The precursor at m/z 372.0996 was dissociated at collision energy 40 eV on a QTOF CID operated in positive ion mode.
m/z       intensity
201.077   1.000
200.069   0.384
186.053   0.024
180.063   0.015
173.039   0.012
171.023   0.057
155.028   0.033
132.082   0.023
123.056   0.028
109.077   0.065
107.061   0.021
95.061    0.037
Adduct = [M+H]+
Precursor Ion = C16H17F3N3O2S+
Formula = C16H16F3N3O2S
Smiles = O=S(=O)(c1cnc2n1CCC2)N1CCCc2c1cccc2C(F)(F)F
